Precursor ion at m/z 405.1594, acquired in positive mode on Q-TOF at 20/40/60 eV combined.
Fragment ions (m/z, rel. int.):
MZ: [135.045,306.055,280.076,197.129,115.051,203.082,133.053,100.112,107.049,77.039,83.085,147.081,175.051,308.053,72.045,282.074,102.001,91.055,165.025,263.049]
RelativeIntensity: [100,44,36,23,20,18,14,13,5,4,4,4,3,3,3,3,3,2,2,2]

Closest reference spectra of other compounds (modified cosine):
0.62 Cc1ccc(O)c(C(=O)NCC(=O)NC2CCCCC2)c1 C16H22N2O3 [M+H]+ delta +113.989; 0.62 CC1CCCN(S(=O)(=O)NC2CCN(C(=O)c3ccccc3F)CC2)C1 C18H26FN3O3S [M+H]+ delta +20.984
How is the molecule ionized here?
[M+H]+
Formula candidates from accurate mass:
C19H24N4O4S (+0.7 ppm), C13H30Cl2N6O2S (-1.7 ppm), C14H19F3N8O3 (-2.7 ppm), C17H26F5O3P (-4.6 ppm); 148 CHNOPSFCl formulas within 10 ppm
Formula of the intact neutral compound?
C19H24N4O4S
Major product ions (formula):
306.055 C13H12N3O4S+, 280.076 C12H14N3O3S+, 197.129 C10H17N2O2+
Characteristic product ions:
77.039 = phenyl
Which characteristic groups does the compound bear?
amide; imide; methoxy; urea; thioether; benzene ring
What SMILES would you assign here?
COc1ccc(-c2nnc(SC(C)C(=O)NC(=O)NC3CCCCC3)o2)cc1
